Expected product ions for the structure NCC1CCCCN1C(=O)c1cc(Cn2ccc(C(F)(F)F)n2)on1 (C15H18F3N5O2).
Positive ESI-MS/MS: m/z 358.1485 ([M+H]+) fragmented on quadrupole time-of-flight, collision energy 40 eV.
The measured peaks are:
# >30%
341.123
# 5-30%
79.055 / 81.071 / 98.097 / 151.088 / 198.048 / 244.033
CCS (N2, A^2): 189.2
